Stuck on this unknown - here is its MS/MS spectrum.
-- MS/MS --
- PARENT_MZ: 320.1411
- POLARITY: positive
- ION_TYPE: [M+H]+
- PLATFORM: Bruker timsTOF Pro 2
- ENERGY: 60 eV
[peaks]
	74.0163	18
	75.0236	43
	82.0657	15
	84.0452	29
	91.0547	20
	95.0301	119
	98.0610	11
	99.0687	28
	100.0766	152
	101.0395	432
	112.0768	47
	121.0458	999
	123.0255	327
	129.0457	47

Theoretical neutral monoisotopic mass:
319.1332
Key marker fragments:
100.0766 = methylene-morpholinium
Which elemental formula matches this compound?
C16H18FN3O3
Write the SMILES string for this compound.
CC1OCCN(Cc2ncc(-c3ccc(F)cc3)o2)C1C(N)=O
